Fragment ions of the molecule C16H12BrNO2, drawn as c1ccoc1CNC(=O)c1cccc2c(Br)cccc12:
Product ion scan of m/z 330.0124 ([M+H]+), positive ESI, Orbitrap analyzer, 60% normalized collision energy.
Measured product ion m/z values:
(53.038 16%) C4H5+, (81.033 100%) C5H5O+, (126.046 4%) C10H6+, (144.057 3%), (182.060 2%) C12H8NO+, (204.965 16%) C10H6Br+
(222.975 4%), (232.962 21%)
